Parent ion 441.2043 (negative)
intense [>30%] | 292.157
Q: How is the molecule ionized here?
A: [M-H]-
Q: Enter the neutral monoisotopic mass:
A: 442.2117
Q: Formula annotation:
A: C25H26N6O2
Q: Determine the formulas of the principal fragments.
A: 292.157 C17H18N5-
Q: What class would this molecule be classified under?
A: Benzenoids > Benzene and substituted derivatives
Q: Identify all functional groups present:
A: methoxy; urea; benzene ring; pyridine; pyrrolidine
Q: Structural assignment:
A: C(NC1=Nc2ncccc2NC12CCN(C(=O)Nc1ccc(OC)cc1)C2)c1ccccc1
Q: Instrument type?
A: Orbitrap ID-X
Q: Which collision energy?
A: NCE 20%
